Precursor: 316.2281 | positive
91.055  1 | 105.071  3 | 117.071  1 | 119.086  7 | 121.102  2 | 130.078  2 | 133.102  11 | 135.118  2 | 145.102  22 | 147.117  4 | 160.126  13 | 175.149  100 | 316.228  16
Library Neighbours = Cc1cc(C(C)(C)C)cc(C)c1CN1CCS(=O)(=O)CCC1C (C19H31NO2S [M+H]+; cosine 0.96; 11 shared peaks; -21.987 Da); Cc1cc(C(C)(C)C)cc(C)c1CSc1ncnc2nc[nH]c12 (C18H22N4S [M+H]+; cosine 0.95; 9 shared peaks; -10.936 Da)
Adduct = [M+H]+
Neutral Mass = 315.2198
Formula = C20H29NO2
Fragments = 175.149 C13H19+; 160.126 C12H16+; 145.102 C11H13+
Rdbe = 7
Groups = carboxylic acid; tertiary amine; benzene ring; pyrrolidine
Smiles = Cc1cc(C(C)(C)C)cc(C)c1CN1C2CCC1C(C(=O)O)C2
Instrument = Bruker timsTOF Pro 2
Collision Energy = stepped 20/40/60 eV
Ccs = 181.8
